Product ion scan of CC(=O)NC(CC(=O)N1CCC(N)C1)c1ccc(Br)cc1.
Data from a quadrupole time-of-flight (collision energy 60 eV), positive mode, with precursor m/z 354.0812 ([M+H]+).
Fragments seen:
(208.961,27) C9H6BrO+
(183.975,100) C7H7BrN+
(180.967,41) C8H6Br+
(156.965,20) C6H6Br+
(129.044,8)
(106.065,4)
(102.047,92)
(101.041,6)
(85.040,10) C3H5N2O+
(70.066,10) C4H8N+
